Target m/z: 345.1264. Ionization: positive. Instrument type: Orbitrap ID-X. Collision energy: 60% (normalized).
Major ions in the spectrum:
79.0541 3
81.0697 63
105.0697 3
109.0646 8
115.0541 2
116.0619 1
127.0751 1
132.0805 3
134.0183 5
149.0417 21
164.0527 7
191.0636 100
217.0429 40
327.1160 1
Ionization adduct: [M+H]+
Which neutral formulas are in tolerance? C15H24ClF3OS (+0.8 ppm), C18H20N2O3S (-1.0 ppm), C12H21N6O2PS (+2.0 ppm), C11H23ClFN4O3P (+3.2 ppm); 39 CHNOPSFCl formulas within 5 ppm
Formula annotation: C18H20N2O3S
Identify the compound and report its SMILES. Cc1ccc(-c2csc(NC(=O)C3CCCCC3C(=O)O)n2)cc1
